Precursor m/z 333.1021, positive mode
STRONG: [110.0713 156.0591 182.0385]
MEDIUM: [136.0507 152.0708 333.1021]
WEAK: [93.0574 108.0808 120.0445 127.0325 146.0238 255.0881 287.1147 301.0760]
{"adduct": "[M+H]+", "candidate_formulas": "C14H24Cl2F2S (+1.3 ppm), C9H15F3N4O6 (+1.4 ppm), C15H16N4O3S (+1.5 ppm), C13H18F5O2P (-4.9 ppm); 41 CHNOPSFCl formulas within 5 ppm", "formula": "C15H16N4O3S", "precursor_ion": "C15H17N4O3S+", "fragments": "182.0385 C7H8N3OS+, 156.0591 C6H10N3S+, 110.0713 C5H8N3+", "smiles": "COC(=O)c1ccc(NC(=O)Nc2c3c(nn2C)CSC3)cc1", "instrument": "Orbitrap ID-X", "collision_energy": "NCE 30"}
